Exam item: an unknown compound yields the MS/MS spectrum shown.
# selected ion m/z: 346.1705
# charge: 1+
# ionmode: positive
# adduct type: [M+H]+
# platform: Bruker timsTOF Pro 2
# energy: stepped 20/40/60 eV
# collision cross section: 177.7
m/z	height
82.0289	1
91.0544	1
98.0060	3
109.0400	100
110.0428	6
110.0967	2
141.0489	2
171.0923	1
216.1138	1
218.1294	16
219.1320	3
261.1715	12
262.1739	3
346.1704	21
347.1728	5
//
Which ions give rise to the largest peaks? 261.1715 C14H21N4O+; 218.1294 C12H16N3O+; 109.0400 C5H5N2O+; 98.0060 C4H4NS+. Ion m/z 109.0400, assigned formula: C5H5N2O+. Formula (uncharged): C17H23N5OS. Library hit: N-methyl-6-(1-methyl-1H-pyrazole-4-carbonyl)-N-[(1,3-thiazol-2-yl)methyl]-6-azaspiro[2.5]octan-1-amine. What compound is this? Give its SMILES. C(c1nccs1)N(C)C1CC12CCN(C(=O)c1cnn(C)c1)CC2.
